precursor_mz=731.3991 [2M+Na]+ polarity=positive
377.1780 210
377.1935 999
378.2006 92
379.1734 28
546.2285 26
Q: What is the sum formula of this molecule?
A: C20H26N4O2
Q: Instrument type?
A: Bruker timsTOF Pro 2
Q: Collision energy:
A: 40 eV
